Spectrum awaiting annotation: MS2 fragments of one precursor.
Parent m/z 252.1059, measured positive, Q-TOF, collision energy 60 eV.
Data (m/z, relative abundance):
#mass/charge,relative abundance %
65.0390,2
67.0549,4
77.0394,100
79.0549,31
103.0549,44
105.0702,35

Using [M+H-H2O]+, the arithmetic 252.1059 + 17.0033 gives 269.1092 Da for M.
Of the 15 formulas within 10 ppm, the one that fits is C13H19NO3S (+2.3 ppm, RDBE 5).
Here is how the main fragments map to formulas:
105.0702 C8H9+, loss of C5H9NO2S
103.0549 C8H7+, loss of C5H11NO2S
79.0549 C6H7+, loss of C7H11NO2S
77.0394 C6H5+, loss of C7H13NO2S; phenyl
67.0549 C5H7+, loss of C8H11NO2S
Annotated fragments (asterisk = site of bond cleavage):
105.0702 *CCc1ccccc1
103.0549 *CCc1ccccc1
79.0549 *c1ccccc1
77.0394 *c1ccccc1
The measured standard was N-(2-hydroxycyclopentyl)-2-phenylethane-1-sulfonamide (C13H19NO3S), SMILES O=S(=O)(CCc1ccccc1)NC1CCCC1O.
